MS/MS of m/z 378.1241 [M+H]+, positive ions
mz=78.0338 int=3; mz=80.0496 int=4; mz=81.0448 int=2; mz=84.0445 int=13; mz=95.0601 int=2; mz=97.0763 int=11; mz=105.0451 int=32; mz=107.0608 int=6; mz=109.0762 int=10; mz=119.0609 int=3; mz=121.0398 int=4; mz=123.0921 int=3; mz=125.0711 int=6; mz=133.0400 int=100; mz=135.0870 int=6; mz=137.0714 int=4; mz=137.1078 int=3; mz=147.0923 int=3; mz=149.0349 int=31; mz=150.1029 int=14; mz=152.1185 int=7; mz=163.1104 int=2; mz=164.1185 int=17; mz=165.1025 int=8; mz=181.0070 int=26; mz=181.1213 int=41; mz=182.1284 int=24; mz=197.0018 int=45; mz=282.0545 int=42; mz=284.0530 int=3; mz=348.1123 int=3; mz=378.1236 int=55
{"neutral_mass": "377.1158", "formula": "C16H19N5O4S", "fragments": "282.0545 C11H12N3O4S+, 197.0018 C7H5N2O3S+, 181.0070 C7H5N2O2S+, 133.0400 C7H5N2O+, 105.0451 C6H5N2+", "rdbe": "10", "smiles": "CCn1cc(C2OCCC2NS(=O)(=O)c2ccc3[nH]c(=O)[nH]c3c2)cn1", "instrument": "Bruker timsTOF Pro 2", "collision_energy": "stepped 20/40/60 eV", "ccs": "193.0"}
